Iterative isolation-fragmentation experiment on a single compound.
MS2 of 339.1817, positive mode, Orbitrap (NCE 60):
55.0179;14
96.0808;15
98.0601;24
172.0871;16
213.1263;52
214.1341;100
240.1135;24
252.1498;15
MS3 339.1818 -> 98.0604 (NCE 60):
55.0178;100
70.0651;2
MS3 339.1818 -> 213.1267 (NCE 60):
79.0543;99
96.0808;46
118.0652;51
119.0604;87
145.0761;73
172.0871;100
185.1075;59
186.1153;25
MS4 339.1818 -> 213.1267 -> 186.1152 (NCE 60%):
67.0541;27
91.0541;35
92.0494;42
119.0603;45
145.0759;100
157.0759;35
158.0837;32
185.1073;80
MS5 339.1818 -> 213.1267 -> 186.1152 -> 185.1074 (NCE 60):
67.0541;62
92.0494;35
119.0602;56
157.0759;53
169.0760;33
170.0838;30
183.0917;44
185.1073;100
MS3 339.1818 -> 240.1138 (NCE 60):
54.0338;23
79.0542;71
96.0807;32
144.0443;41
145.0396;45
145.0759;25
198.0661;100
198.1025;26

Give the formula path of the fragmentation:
C19H23N4O2+ -(C14H15N3O)-> C5H8NO+
C19H23N4O2+ -(C5H9NO)-> C14H14N3O+
Q: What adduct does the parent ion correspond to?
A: [M+H]+
Q: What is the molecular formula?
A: C19H22N4O2
Q: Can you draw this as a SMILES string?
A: O=C1CCCC(C(=O)Nc2ccc(-c3ncc4n3CCCC4)cc2)N1
